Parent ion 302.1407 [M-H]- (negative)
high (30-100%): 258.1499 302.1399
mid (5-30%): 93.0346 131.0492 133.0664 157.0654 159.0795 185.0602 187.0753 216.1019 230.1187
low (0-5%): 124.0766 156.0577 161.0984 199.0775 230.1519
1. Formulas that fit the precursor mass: C10H18F5N5 (-0.9 ppm), C9H23ClFN5O3 (+2.1 ppm), C8H23FN5O4P (+2.7 ppm), C17H21NO4 (+3.0 ppm), C7H23Cl2N9 (+8.7 ppm); 23 CHNOPSFCl formulas within 10 ppm
2. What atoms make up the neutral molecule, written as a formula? C17H21NO4
3. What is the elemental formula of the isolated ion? C17H20NO4-
4. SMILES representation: O1CCC2(CC2C(=O)N(CC(=O)O)C(C)C)c2ccccc21
5. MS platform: Bruker timsTOF Pro 2
6. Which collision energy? stepped 20/40/60 eV
7. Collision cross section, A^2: 174.2
